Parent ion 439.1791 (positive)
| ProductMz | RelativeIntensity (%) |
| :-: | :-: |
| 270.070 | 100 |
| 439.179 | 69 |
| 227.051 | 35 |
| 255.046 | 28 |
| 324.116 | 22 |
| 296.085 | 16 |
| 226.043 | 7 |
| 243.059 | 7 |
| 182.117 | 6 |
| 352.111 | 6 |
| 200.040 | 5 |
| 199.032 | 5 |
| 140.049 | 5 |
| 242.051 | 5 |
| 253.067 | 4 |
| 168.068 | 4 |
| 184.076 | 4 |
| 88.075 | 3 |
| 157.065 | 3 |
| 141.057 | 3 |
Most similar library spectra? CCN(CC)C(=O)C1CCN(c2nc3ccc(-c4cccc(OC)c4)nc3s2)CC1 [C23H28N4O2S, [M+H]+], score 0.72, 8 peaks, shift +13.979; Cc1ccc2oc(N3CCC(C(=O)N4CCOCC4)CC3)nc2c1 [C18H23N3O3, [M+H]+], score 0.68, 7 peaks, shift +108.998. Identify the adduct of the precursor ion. [M+H]+. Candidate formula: C23H26N4O3S. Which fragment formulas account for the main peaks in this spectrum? 352.111 C19H18N3O2S+; 324.116 C18H18N3OS+; 296.085 C16H14N3OS+; 270.070 C14H12N3OS+; 243.059 C13H11N2OS+; 226.043 C12H8N3S+; 200.040 C11H8N2S+; 182.117 C10H16NO2+. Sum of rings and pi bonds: 13. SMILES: COc1ccc(-c2ccc3nc(N4CCC(C(=O)N5CCOCC5)CC4)sc3n2)cc1. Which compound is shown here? 4-{1-[5-(4-METHOXYPHENYL)-[1,3]THIAZOLO[5,4-B]PYRIDIN-2-YL]PIPERIDINE-4-CARBONYL}MORPHOLINE. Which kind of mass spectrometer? Orbitrap ID-X, MSn scans merged into one pseudo-MS2. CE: merged NCE 20/40/60.
